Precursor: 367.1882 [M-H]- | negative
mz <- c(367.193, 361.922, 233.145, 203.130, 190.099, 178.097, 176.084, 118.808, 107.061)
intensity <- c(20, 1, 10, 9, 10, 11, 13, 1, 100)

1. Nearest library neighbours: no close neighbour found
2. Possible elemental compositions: C18H34ClFO2S (+0.7 ppm), C19H24N6O2 (-1.6 ppm), C16H33O7P (-2.5 ppm), C17H23F3N6 (+5.0 ppm), C21H30F2OS (-8.3 ppm); 53 CHNOPSFCl formulas within 10 ppm
3. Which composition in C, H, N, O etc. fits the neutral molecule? C19H24N6O2
4. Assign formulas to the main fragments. 203.130 C11H15N4-; 190.099 C10H12N3O-; 178.097 C9H12N3O-; 176.084 C9H10N3O-; 107.061 C6H7N2-
5. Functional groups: urea; pyridine; morpholine; pyrrolidine; pyrimidine
6. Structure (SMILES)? Cc1cc(NC(=O)N2CCOC(c3ccnc(N4CCCC4)n3)C2)ccn1
7. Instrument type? Bruker timsTOF Pro 2
8. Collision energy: stepped 20/40/60 eV
9. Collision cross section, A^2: 206.8
